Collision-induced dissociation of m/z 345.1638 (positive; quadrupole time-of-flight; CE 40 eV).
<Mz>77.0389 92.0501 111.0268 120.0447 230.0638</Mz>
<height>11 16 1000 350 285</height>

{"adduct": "[M+H]+", "candidate_formulas": "C19H24N2O2S (+2.0 ppm), C24H21FO (-3.3 ppm), C9H25FN8OS2 (-3.4 ppm), C16H28ClF3S (+3.7 ppm), C17H23F3N2S (+9.1 ppm); 64 CHNOPSFCl formulas within 10 ppm", "formula": "C19H24N2O2S", "groups": "amide, aniline nitrogen, benzene ring, thiophene", "smiles": "Cc1sccc1CNc1ccc(C(=O)N(C)C2CCOCC2)cc1"}
